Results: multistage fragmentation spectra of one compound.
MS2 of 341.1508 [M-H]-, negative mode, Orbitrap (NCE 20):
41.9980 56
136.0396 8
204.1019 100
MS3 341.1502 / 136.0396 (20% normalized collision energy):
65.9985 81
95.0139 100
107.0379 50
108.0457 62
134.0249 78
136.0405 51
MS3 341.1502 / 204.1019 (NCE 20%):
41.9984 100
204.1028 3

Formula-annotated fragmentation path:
C19H21N2O4-, minus C12H15NO2 gives C7H6NO2-
C19H21N2O4-, minus C7H7NO2 gives C12H14NO2-
1. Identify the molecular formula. C19H22N2O4
2. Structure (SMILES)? CC(O)(CCc1ccccc1)CNC(=O)Nc1ccc2c(c1)OCO2
